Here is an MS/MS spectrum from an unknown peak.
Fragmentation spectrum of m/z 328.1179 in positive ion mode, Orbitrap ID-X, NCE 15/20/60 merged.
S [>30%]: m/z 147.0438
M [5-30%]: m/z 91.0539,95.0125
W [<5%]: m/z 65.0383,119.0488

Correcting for [M+H]+, the parent compound comes out at 328.1179 - 1.0073 = 327.1106 Da.
Q: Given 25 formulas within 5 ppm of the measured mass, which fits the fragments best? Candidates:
C18H17NO5 -0.2 ppm, 100%
C11H17N7O3S -2.2 ppm, 100%
C13H18ClN5O3 +2.5 ppm, 100%
C12H18N5O4P +3.0 ppm, 100%
Tie-break: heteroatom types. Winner C18H17NO5 (-0.2 ppm, RDBE 11); runner-up C11H17N7O3S needs more element kinds.
Interpreting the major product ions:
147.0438 C9H7O2+, loss of C9H11NO3
119.0488 C8H7O+, loss of C10H11NO4
91.0539 C7H7+, loss of C11H11NO5
Bond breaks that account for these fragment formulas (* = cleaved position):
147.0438 *Cc1ccc(-c2ccco2)o1
This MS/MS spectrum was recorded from COc1ccccc1OCC(=O)NCc1ccc(-c2ccco2)o1, which has the formula C18H17NO5.
